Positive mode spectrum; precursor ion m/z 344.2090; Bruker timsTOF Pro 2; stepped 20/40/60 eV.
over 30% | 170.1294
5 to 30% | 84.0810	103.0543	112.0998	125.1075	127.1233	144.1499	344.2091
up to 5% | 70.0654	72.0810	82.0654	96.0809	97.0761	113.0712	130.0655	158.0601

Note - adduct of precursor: [M+H]+
Formula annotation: C18H25N5O2
SMILES: CN1CCN(C)C(CNC(=O)NCc2coc(-c3ccccc3)n2)C1
